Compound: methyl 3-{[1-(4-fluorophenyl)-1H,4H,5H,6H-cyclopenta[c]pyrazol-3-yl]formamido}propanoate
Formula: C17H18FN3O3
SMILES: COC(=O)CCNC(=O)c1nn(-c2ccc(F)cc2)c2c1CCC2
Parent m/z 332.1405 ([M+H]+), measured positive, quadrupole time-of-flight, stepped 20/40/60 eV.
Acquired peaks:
w (below 5%): 95.030	173.052	201.083. m (5-30%): 135.049	258.104	300.115	332.141. s (above 30% of base peak): 229.079.
